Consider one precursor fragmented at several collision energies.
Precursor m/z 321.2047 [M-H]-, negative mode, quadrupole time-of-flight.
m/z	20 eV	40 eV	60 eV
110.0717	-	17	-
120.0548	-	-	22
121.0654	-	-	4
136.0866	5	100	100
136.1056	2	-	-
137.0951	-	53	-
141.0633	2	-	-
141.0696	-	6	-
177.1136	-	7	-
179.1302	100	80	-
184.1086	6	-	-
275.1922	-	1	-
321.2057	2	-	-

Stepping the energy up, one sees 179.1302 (C9H15N4-) lose its lead to 136.0866 (C7H10N3-).
fragments	179.1302 C9H15N4-, 136.0866 C7H10N3-, 120.0548 C6H6N3-, 110.0717 C5H8N3-
formula	C15H26N6O2
smiles	CC(NC(=O)N1CCn2c(C(C)C)nnc2C1C)C(=O)N(C)C
